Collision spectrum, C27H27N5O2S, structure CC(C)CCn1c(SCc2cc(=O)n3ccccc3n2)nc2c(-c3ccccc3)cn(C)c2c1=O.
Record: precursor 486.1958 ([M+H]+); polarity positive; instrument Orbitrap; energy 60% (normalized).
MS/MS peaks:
91.0538;8%, 121.0642;6%, 131.0599;5% [C8H7N2+], 132.0677;20% [C8H8N2+], 144.0089;6%, 159.0551;5% [C9H7N2O+], 160.0626;6%, 163.0320;92% [C8H7N2S+], 183.0917;7%, 191.0270;86% [C9H7N2OS+], 226.0974;100% [C13H12N3O+], 227.0813;6%, 294.1601;17% [C18H20N3O+], 305.1041;6%, 354.1344;15%, 355.1423;17%, 368.1503;6%, 382.1307;11%, 383.1375;6%
